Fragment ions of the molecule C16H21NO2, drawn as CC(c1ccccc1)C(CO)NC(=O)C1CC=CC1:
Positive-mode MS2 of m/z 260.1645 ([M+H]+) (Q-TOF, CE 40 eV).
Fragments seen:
BIG PEAKS: [91.055, 105.070, 131.086]
MID-SIZE PEAKS: [67.055, 77.039, 79.055, 103.055, 107.050, 116.062, 129.070, 148.112]
